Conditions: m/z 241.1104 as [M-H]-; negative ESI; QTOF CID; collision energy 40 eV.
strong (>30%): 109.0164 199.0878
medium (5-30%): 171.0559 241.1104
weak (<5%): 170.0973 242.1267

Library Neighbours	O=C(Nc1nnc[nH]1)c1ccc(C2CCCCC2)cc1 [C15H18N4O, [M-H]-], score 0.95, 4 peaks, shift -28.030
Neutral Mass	242.1168
Formula	C13H14N4O
Fragments	109.0164 C3HN4O-
Groups	amide, benzene ring
Smiles	c12cc(C(=O)Nc3nnc[nH]3)ccc1CCCC2
Name	N-(4H-1,2,4-triazol-3-yl)-5,6,7,8-tetrahydronaphthalene-2-carboxamide
